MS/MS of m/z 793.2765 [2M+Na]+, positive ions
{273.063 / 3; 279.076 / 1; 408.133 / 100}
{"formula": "C23H19N3O3", "fragments": "408.133 C23H19N3NaO3+, 273.063 C15H10N2NaO2+", "smiles": "O=C(NCc1ccccc1)c1cccc(OCc2nnc(-c3ccccc3)o2)c1", "name": "N-benzyl-3-[(5-phenyl-1,3,4-oxadiazol-2-yl)methoxy]benzamide", "instrument": "Bruker timsTOF Pro 2", "collision_energy": "60 eV", "ccs": "271.8"}
